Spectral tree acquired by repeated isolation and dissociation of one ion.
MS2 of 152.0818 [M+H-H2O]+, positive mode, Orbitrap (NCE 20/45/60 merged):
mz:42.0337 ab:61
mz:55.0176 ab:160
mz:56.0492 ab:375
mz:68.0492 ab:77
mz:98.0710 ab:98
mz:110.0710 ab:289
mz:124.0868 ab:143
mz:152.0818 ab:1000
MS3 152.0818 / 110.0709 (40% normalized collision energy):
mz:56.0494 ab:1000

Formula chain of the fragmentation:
C7H10N3O+, minus C2H2O gives C5H8N3+
Top-ranked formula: C7H11N3O2
Translate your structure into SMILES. Cc1nnc(CCC(=O)O)n1C
